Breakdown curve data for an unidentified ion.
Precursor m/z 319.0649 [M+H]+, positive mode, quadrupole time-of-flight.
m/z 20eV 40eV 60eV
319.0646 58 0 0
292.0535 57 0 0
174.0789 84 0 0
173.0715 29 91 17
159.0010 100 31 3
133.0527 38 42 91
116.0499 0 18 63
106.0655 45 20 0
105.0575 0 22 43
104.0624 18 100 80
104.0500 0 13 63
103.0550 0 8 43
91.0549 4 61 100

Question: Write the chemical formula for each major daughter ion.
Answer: 292.0535 C15H12ClFNO2+; 174.0789 C10H10N2O+; 173.0715 C10H9N2O+; 159.0010 C7H5ClFO+; 116.0499 C8H6N+; 106.0655 C7H8N+; 105.0575 C7H7N+; 104.0500 C7H6N+
Question: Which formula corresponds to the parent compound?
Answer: C16H12ClFN2O2
Question: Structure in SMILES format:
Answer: N#CCc1ccc(NC(=O)COc2ccc(F)cc2Cl)cc1
